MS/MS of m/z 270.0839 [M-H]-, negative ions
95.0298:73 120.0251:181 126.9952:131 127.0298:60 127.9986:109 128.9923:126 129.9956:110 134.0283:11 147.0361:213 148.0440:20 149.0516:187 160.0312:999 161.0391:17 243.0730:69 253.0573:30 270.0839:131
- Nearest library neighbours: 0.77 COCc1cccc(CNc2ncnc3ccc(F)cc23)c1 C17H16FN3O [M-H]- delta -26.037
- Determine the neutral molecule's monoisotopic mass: 271.0921
- Predicted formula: C15H11F2N3
- What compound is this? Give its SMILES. Fc1ccc(CNc2ncnc3ccc(F)cc23)cc1
- Compound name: Spautin-1
- Which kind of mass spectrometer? Orbitrap ID-X
- Which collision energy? 45% (normalized)
